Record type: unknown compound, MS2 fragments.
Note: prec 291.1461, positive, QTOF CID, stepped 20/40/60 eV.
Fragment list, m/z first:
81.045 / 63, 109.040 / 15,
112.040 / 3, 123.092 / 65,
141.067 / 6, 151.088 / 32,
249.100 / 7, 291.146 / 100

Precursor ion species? [M+H]+. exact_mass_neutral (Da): 290.1379. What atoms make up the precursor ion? C14H19N4O3+. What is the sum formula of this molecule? C14H18N4O3. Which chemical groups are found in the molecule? amide, imide, pyrrolidine, pyrazole. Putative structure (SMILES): n1(C(C)C)ccc(CC(=O)N2CC3C(=O)NC(=O)C3C2)n1.
